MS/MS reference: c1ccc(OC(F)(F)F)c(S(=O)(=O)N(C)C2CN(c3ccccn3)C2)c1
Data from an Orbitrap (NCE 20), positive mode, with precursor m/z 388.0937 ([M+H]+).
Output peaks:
107.060 111 <C6H7N2+>
120.067 29 <C7H8N2+>
133.075 83 <C8H9N2+>
163.110 45 <C9H13N3+>
388.093 999 <C16H17F3N3O3S+>
